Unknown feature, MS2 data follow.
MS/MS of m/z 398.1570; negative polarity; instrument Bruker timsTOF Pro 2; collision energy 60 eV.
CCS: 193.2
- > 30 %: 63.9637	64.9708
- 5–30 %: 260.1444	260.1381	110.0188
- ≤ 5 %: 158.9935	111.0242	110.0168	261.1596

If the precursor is [M-H]-, then M = 398.1570 + 1.0073 = 399.1643 Da.
Taking C18H26FN3O4S from the 103 candidates at 10 ppm (+3.7 ppm error, RDBE 7).
Going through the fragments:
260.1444 C11H22N3O2S-, loss of C7H3FO2
158.9935 C6H4FO2S-, loss of C12H21N3O2
64.9708 HO2S-, loss of C18H24FN3O2
63.9637 O2S-, loss of C18H25FN3O2
Proposed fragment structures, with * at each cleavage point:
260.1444 *S(=O)(=O)N1CCN(CC2CCCCN2C)CC1
158.9935 *c1cc(F)cc(S(*)(=O)=O)c1
Annotated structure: 3-fluoro-5-({4-[(1-methylpiperidin-2-yl)methyl]piperazin-1-yl}sulfonyl)benzoic acid (C18H26FN3O4S), CN1CCCCC1CN1CCN(S(=O)(=O)c2cc(F)cc(C(=O)O)c2)CC1
